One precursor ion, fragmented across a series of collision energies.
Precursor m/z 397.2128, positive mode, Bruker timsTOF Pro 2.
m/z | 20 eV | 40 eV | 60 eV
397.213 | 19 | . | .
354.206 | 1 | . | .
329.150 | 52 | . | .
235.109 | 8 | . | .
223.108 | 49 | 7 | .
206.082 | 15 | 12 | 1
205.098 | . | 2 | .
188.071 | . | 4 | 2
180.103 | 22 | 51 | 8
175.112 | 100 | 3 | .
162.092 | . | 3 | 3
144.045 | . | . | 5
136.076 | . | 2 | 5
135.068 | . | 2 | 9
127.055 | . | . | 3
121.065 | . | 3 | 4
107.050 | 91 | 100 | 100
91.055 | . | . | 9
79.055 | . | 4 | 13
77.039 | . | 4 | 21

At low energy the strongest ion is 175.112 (C12H15O+), but at high energy 107.050 (C7H7O+) outgrows it.
Question: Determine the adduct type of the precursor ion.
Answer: [M+H]+
Question: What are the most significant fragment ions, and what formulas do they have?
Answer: 329.150 C18H21N2O4+; 223.108 C11H15N2O3+; 206.082 C11H12NO3+; 180.103 C10H14NO2+; 175.112 C12H15O+; 107.050 C7H7O+; 79.055 C6H7+; 77.039 C6H5+
Question: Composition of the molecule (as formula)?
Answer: C23H28N2O4
Question: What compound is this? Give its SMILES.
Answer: O=C(NCc1ccccc1OC1CCCC1)N1CCOC(c2cccc(O)c2)C1
